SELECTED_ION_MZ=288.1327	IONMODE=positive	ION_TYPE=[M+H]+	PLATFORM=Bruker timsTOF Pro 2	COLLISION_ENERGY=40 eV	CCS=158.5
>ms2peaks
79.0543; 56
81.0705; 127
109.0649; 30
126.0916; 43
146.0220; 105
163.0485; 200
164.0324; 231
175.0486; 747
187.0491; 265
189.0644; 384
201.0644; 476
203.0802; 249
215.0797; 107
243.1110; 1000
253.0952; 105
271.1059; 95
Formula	C13H16F3N3O
Name	6-methyl-1-[4-(trifluoromethyl)pyridin-2-yl]piperidine-3-carboxamide
Smiles	c1cc(C(F)(F)F)cc(N2CC(C(N)=O)CCC2C)n1
